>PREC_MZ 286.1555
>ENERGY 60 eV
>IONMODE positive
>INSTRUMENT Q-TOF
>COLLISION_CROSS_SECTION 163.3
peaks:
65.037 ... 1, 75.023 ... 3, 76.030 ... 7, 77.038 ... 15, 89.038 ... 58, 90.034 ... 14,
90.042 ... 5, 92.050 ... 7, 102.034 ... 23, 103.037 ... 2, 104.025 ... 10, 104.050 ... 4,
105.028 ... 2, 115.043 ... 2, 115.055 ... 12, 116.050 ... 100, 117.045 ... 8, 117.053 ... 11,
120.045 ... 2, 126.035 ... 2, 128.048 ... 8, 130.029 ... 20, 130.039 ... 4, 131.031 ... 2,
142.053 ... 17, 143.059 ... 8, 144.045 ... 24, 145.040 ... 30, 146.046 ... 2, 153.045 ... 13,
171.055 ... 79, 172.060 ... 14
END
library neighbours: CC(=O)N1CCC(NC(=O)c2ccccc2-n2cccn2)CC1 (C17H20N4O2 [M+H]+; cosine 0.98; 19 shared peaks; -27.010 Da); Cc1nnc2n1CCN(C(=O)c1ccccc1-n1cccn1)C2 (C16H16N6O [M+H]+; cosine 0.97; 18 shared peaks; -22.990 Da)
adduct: [M+H]+
formula: C16H19N3O2
smiles: O=C(NCCC1CCCO1)c1ccccc1-n1cccn1
name: N-[2-(oxolan-2-yl)ethyl]-2-(1H-pyrazol-1-yl)benzamide
